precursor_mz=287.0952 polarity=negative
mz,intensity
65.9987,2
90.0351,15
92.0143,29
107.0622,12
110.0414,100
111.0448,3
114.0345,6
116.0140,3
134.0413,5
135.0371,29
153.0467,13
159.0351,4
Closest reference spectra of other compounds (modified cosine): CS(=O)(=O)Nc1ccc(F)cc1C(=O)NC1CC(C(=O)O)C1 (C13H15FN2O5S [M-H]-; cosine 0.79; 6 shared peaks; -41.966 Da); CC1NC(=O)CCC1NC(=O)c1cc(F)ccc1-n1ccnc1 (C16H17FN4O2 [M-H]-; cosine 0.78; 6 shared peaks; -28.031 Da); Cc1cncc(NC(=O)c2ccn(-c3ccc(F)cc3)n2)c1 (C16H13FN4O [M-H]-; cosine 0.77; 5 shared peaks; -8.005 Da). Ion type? [M-H]-. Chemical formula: C14H13FN4O2. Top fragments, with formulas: 153.0467 C7H6FN2O-; 135.0371 C7H4FN2-; 110.0414 C6H5FN-; 92.0143 C5H2NO-; 90.0351 C6H4N-. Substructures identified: amide, benzene ring, pyrazole, aryl fluoride. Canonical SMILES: NC(=O)c1ccc(NC(=O)c2cc(C3CC3)[nH]n2)cc1F. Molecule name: N-(4-carbamoyl-3-fluorophenyl)-5-cyclopropyl-1H-pyrazole-3-carboxamide. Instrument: Bruker timsTOF Pro 2. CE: 60 eV. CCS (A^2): 168.3.
